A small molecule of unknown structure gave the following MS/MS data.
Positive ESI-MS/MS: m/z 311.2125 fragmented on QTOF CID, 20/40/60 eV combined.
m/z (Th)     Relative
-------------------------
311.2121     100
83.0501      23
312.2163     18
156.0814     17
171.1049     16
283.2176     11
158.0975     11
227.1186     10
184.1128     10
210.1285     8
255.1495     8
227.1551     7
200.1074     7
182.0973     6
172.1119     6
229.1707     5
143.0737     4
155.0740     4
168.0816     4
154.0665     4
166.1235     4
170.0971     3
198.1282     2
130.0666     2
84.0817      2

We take [M+H]+, so the intact neutral weighs 311.2125 - 1.0073 = 310.2052 Da.
For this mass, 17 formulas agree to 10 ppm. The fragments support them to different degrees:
C20H26N2O +2.3 ppm, 71%
C10H24F2N8O +3.6 ppm, 63%
C12H30N4O3S +4.4 ppm, 40%
C13H23FN8 +7.3 ppm, 37%
The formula C20H26N2O best accounts for the observed fragments, at +2.3 ppm and RDBE 9.
Consistent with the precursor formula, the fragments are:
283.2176 C19H27N2+, loss of carbon monoxide (CO)
227.1186 C14H15N2O+, loss of C6H12
184.1128 C13H14N+, loss of C7H13NO
171.1049 C12H13N+, loss of C8H14NO
158.0975 C11H12N+, loss of C9H15NO
156.0814 C11H10N+, loss of C9H17NO
83.0501 C5H7O+, loss of C15H20N2
Output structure CCc1cccc2c(C3CCN(C(=O)C4(C)CC4)CC3)c[nH]c12, formula C20H26N2O.
